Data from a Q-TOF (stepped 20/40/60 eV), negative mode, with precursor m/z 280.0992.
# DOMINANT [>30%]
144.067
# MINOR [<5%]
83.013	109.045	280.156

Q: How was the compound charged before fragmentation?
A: [M-H]-
Q: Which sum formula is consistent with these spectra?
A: C14H16FNO4
Q: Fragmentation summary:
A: 144.067 C6H10NO3-, 83.013 C4H3O2-
Q: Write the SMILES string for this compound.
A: O=C(O)CC1COCCN1C(=O)Cc1cccc(F)c1
